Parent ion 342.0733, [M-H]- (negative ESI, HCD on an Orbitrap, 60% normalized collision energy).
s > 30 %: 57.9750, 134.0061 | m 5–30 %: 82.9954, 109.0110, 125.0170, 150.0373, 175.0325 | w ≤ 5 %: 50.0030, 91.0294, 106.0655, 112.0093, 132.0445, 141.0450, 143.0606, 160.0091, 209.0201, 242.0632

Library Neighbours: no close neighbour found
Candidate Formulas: C12H17F4N3S2 (+1.7 ppm), C9H19ClN5O5P (-1.9 ppm), C17H17N3OS2 (-2.1 ppm), C17H14FN3O2S (+4.4 ppm), C9H15F6N3O2S (+4.8 ppm); 47 CHNOPSFCl formulas within 5 ppm
Formula: C17H17N3OS2
Precursor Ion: C17H16N3OS2-
Rdbe: 11
Smiles: c1ccc(C)c(NC(=O)C2=C(C)NC(=S)NC2c2cccs2)c1
